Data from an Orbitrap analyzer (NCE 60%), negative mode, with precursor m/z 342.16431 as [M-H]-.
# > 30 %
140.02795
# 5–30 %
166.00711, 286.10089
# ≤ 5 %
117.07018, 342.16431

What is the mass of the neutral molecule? 343.1718
Predicted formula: C19H25N3OS
Which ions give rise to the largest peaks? 286.10089 C15H16N3OS-
In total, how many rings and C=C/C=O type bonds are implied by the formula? 9
Structure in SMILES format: CCC(C(=O)Nc1c2c(nn1C(C)(C)C)CSC2)c1ccccc1
